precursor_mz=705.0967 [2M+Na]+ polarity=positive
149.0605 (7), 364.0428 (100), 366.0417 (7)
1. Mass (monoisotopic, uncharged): 341.0533
2. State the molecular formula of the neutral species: C15H13F2NO4S
3. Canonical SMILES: O=S(=O)(NCc1ccc2c(c1)OCCO2)c1c(F)cccc1F
4. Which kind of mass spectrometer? Bruker timsTOF Pro 2
5. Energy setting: 20/40/60 eV combined
6. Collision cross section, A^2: 239.6
